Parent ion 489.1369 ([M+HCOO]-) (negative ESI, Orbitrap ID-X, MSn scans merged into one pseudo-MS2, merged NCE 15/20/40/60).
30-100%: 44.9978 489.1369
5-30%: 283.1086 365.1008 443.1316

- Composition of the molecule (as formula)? C24H25FO5S
- Annotated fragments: 443.1316 C24H24FO5S-
- Which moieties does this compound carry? alcohol, benzene ring, thiophene, aryl fluoride
- SMILES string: Cc1ccc(C2OC(CO)C(O)C(O)C2O)cc1Cc1ccc(-c2ccc(F)cc2)s1
- Title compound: Canagliflozin
